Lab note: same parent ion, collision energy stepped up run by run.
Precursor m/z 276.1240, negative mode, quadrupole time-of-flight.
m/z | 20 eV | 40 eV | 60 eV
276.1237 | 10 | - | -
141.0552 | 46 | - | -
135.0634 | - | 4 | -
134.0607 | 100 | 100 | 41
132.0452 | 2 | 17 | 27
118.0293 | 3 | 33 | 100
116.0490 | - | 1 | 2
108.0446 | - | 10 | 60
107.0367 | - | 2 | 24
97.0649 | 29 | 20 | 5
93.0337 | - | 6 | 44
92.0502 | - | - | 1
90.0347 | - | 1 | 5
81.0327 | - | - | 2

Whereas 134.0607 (C8H8NO-) is the most intense fragment under gentle conditions, 118.0293 (C7H4NO-) prevails under harsh ones.
1. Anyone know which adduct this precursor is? [M-H]-
2. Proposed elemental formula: C15H19NO4
3. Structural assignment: CC(C)(CC(=O)O)CC(=O)N1CCOc2ccccc21
